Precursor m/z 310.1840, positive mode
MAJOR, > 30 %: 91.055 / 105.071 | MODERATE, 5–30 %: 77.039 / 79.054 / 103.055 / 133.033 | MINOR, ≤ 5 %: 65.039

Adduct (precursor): [M+H]+
Composition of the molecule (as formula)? C17H27NO2S
Elemental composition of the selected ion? C17H28NO2S+
Main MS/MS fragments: 133.033 C5H9O2S+; 105.071 C8H9+; 103.055 C8H7+; 91.055 C7H7+; 79.054 C6H7+; 77.039 C6H5+
Can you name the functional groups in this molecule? sulfone; secondary amine; benzene ring
Please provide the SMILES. CC(C)(C)CC(NCC1CCS(=O)(=O)C1)c1ccccc1
Chemical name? 3-{[(3,3-dimethyl-1-phenylbutyl)amino]methyl}-1lambda6-thiolane-1,1-dione
MS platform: Bruker timsTOF Pro 2
Collision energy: 60 eV
CCS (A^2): 175.1
